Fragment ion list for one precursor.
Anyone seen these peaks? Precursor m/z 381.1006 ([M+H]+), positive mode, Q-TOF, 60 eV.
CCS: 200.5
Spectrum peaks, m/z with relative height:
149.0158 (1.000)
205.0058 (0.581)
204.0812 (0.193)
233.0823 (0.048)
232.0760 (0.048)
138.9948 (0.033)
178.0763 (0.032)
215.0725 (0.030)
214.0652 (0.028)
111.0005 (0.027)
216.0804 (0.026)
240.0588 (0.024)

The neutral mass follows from [M+H]+ as 381.1006 - 1.0073 = 380.0933 Da.
Elemental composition C21H17ClN2O3 (+1.5 ppm, RDBE 14), picked from 170 formulas within 10 ppm.
Can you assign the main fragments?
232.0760 C16H10NO+, loss of C5H8ClNO2
205.0058 C11H6ClO2+, loss of C10H12N2O
149.0158 C9H6Cl+, loss of C12H12N2O3
Substructure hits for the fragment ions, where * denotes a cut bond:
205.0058 *C(=O)c1ccc(-c2ccccc2Cl)o1
Thus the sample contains 5-(2-chlorophenyl)-N-[3-(cyclopropylcarbamoyl)phenyl]furan-2-carboxamide (C21H17ClN2O3), drawn as O=C(NC1CC1)c1cccc(NC(=O)c2ccc(-c3ccccc3Cl)o2)c1.
